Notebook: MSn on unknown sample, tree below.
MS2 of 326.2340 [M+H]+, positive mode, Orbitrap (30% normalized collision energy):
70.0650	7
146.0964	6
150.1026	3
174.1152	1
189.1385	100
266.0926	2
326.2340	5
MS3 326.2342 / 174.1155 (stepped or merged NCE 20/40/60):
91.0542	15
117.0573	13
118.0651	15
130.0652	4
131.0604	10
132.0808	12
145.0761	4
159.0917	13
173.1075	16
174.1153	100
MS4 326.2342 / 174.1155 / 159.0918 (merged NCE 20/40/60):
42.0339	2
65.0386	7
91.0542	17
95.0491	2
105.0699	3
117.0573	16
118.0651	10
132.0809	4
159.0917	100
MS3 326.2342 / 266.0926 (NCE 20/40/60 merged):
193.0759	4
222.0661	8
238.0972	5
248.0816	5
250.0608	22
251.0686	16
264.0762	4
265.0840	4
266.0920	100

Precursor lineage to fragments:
C19H28N5+, minus C8H14N3 gives C11H14N2+, minus CH3 gives C10H11N2+
Question: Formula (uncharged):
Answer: C19H27N5
Question: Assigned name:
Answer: Dapiprazole
Question: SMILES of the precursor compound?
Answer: Cc1ccccc1N1CCN(CCc2nnc3n2CCCC3)CC1
